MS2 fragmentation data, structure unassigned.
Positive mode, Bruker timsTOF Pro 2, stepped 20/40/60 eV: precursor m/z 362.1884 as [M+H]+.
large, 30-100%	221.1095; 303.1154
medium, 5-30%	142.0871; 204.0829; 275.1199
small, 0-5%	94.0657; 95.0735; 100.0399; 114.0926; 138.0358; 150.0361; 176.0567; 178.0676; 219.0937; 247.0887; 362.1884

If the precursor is [M+H]+, then M = 362.1884 - 1.0073 = 361.1811 Da.
Considering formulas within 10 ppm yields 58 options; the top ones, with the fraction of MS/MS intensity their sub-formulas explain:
C16H25F2N3O4 -0.5 ppm, 99%
C19H24FN3O3 +2.6 ppm, 100%
C11H23N9O5 -3.0 ppm, 99%
C19H27N3O2S -3.5 ppm, 100%
Fragments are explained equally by C19H24FN3O3 and C19H27N3O2S; identified formula C19H24FN3O3 (+2.6 ppm, RDBE 9).
Main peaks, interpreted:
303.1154 C16H16FN2O3+, loss of C3H9N
275.1199 C15H16FN2O2+, loss of C4H9NO
247.0887 C13H12FN2O2+, loss of C6H13NO
221.1095 C12H14FN2O+, loss of C7H11NO2
204.0829 C12H11FNO+, loss of C7H14N2O2
142.0871 C7H12NO2+, loss of C12H13FN2O
100.0399 C4H6NO2+, loss of C15H19FN2O
Interpreted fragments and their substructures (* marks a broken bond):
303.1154 *C(=O)CCC(=O)N1CCC(c2noc3cc(F)ccc23)CC1
275.1199 *CCC(=O)N1CCC(c2noc3cc(F)ccc23)CC1
247.0887 *C(=O)N1CCC(c2noc3cc(F)ccc23)CC1
221.1095 *N1CCC(c2noc3cc(F)ccc23)CC1
The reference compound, CCCNC(=O)CCC(=O)N1CCC(c2noc3cc(F)ccc23)CC1, has the formula C19H24FN3O3.
